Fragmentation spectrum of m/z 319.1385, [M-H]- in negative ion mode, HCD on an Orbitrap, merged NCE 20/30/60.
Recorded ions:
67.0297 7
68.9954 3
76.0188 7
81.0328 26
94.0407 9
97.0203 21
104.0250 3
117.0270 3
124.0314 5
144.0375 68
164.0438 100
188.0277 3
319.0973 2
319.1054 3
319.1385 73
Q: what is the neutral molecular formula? C13H19F3N4O2
Output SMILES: CC1(C)CC(NC(=O)Nc2cnn(CC(F)(F)F)c2)CCO1
